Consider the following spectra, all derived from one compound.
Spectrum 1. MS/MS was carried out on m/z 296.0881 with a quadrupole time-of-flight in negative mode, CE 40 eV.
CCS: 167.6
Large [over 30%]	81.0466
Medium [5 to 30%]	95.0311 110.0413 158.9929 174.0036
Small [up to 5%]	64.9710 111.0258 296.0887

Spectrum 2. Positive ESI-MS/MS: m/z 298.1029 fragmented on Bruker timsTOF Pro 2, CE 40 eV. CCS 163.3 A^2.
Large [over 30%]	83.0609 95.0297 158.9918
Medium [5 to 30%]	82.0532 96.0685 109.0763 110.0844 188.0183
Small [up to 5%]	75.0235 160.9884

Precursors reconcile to 297.0954 from 296.0881 as [M-H]-, 297.0956 from 298.1029 as [M+H]+.
{"formula": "C13H16FN3O2S", "fragments": "from the [M-H]- precursor, 174.0036 C6H5FNO2S-, 158.9929 C6H4FO2S-, 95.0311 C6H4F-", "smiles": "Cc1nccn1CCCNS(=O)(=O)c1cccc(F)c1", "name": "3-fluoro-N-[3-(2-methyl-1H-imidazol-1-yl)propyl]benzene-1-sulfonamide"}
